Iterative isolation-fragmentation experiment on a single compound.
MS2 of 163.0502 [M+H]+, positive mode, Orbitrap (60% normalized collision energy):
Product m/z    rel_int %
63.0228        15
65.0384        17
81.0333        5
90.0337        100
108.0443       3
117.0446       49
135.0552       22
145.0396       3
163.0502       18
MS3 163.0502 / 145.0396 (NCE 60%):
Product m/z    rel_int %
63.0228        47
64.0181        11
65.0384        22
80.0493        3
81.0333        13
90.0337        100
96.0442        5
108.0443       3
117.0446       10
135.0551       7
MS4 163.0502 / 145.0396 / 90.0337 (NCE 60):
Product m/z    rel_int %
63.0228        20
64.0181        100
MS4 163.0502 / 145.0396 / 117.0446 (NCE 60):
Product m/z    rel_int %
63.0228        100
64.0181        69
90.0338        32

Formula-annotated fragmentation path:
C8H7N2O2+, minus H2O gives C8H5N2O+, minus C2HNO gives C6H4N+
C8H7N2O2+, minus H2O gives C8H5N2O+, minus CO gives C7H5N2+
FORMULA: C8H6N2O2
SMILES: O=C(O)c1cn2ccccc2n1
